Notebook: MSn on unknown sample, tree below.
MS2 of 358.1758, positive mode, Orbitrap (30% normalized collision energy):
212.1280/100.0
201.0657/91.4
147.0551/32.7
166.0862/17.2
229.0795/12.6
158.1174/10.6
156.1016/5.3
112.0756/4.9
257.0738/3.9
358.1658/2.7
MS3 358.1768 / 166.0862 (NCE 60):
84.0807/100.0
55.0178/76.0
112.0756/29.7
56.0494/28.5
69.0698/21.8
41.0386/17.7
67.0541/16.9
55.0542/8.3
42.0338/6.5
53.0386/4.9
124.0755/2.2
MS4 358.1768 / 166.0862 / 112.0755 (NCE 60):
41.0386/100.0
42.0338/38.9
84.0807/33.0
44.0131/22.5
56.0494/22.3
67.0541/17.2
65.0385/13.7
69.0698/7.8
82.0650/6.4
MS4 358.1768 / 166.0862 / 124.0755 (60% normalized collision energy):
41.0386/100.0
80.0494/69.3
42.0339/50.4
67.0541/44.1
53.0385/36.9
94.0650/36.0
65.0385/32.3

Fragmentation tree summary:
C19H24N3O4+, minus C10H12N2O2 gives C9H12NO2+, minus C3H2O gives C6H10NO+
C19H24N3O4+, minus C10H12N2O2 gives C9H12NO2+, minus C2H2O gives C7H10NO+
1. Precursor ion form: [M+H]+
2. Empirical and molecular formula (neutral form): C19H23N3O4
3. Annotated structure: CCOC(=O)C1CCCN(C(=O)CCn2cnc3ccccc3c2=O)C1
